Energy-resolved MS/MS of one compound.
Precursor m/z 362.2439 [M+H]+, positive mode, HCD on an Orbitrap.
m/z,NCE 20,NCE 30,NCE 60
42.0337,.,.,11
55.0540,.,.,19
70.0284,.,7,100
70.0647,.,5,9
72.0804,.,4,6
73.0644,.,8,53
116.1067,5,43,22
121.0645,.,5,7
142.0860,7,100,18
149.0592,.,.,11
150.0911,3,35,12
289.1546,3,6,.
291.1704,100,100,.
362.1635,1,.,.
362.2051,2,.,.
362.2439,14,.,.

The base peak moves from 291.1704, C16H23N2O3+, at the lowest energy to 70.0284, C3H4NO+, at the highest.
Neutral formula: C20H31N3O3. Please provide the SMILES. COc1ccc(C(CNC(=O)N2CCOC(C)(C)C2)N2CCCC2)cc1.
